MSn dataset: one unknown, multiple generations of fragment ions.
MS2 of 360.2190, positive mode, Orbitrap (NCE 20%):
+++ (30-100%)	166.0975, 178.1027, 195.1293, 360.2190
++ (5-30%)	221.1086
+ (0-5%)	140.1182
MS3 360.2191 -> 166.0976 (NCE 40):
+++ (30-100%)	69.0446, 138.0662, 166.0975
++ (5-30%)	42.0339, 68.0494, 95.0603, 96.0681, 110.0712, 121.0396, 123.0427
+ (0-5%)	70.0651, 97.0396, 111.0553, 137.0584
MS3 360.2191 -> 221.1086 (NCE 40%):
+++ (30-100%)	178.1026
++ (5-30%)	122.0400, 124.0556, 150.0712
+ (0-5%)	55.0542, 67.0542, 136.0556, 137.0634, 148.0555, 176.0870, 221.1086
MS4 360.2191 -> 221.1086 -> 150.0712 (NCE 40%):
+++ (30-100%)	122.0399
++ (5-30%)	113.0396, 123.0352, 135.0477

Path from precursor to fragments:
C19H27FN5O+ -(C11H15FN2)-> C8H12N3O+
C19H27FN5O+ -(C7H13N3)-> C12H14FN2O+ -(C3H5NO)-> C9H9FN+
1. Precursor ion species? [M+H]+
2. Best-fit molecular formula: C19H26FN5O
3. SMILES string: CCn1nc(C)c(NC(=O)NC2CCCN(c3ccccc3F)C2)c1C
